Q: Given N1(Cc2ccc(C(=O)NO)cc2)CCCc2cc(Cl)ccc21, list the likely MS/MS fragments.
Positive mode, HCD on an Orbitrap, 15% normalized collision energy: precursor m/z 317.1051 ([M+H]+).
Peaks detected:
150.0551 <31> <C8H8NO2+>
166.0420 <14> <C9H9ClN+>
167.0498 <100>
317.1056 <14> <C17H18ClN2O2+>
